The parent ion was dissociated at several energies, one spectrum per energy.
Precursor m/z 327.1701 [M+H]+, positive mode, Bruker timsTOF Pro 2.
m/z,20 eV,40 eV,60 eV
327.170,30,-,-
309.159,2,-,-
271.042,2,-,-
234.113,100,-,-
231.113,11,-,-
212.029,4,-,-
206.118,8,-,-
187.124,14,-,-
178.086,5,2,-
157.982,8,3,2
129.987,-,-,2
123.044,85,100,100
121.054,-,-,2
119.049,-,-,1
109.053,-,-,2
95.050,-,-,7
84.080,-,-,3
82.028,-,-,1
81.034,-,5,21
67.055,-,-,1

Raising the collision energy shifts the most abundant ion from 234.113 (C13H16NO3+) to 123.044 (C7H7O2+).
FRAGMENTS	234.113 C13H16NO3+; 231.113 C13H15N2O2+; 187.124 C12H15N2+; 123.044 C7H7O2+; 81.034 C5H5O+
FORMULA	C19H22N2O3
SMILES	Cc1cc(C(=O)N2CCCC(C(=O)Nc3ccccc3)C2)c(C)o1
